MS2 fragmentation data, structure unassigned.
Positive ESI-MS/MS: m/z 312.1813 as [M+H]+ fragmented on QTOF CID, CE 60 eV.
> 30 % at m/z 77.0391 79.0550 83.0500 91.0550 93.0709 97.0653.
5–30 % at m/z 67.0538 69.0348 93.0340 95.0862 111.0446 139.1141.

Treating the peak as [M+H]+ leaves a neutral of 312.1813 - 1.0073 = 311.1740 Da.
Accurate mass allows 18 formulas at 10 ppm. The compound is C16H25NO5 (+2.4 ppm, 5 rings plus double bonds).
Which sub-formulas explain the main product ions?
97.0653 C6H9O+, loss of C10H17NO4
95.0862 C7H11+, loss of C9H15NO5
93.0709 C7H9+, loss of C9H17NO5
91.0550 C7H7+, loss of C9H19NO5
83.0500 C5H7O+, loss of C11H19NO4
79.0550 C6H7+, loss of C10H19NO5
77.0391 C6H5+, loss of C10H21NO5
Q: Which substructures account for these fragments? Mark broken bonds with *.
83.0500 *C1CCCOC1*
The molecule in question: (3R,4S,5R)-N-{8,8-dimethyl-2-oxabicyclo[4.2.0]octan-7-yl}-3,4,5-trihydroxycyclohex-1-ene-1-carboxamide (C16H25NO5), SMILES CC1(C)C(NC(=O)C2=CC(O)C(O)C(O)C2)C2CCCOC21.
